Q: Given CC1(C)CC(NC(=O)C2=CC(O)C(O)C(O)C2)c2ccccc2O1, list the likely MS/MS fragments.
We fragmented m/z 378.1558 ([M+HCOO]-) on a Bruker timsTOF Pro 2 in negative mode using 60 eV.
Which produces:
**Dominant** 93.0347 [C6H5O-] / 118.0298 [C7H4NO-] / 120.0461 [C7H6NO-] / 146.0247 [C8H4NO2-]
**Intermediate** 81.0340 [C5H5O-] / 91.0197 [C6H3O-] / 111.0442 [C6H7O2-] / 174.0919 [C11H12NO-]
**Minor** 85.0297 [C4H5O2-] / 133.0658 [C9H9O-] / 136.0391 [C7H6NO2-] / 159.0821 [C11H11O-] / 173.0493 [C10H7NO2-] / 174.0573 [C10H8NO2-] / 197.0575 / 296.1317 [C18H18NO3-]
